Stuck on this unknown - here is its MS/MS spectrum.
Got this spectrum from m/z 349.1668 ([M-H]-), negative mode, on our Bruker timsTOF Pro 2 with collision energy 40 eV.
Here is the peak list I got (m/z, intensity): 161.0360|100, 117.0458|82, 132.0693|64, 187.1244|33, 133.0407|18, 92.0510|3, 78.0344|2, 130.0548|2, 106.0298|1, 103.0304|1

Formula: C20H22N4O2
Smiles: O=C(NCC(=O)N1CCN(CC2CC2)c2ccccc21)c1cccnc1
Name: N-{2-[4-(cyclopropylmethyl)-1,2,3,4-tetrahydroquinoxalin-1-yl]-2-oxoethyl}pyridine-3-carboxamide
